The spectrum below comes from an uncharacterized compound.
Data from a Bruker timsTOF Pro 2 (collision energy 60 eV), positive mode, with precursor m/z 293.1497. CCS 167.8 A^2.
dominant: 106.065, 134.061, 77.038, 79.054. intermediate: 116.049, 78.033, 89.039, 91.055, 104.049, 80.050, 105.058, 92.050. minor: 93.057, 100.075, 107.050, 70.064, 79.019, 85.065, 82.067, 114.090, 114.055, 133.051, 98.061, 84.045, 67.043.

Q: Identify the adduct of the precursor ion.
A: [M+H]+
Q: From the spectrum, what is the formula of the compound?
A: C15H20N2O4
Q: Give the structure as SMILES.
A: COCC1(C(=O)O)CCCN1Cc1cccc(C(N)=O)c1
Q: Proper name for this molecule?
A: 1-[(3-carbamoylphenyl)methyl]-2-(methoxymethyl)pyrrolidine-2-carboxylic acid
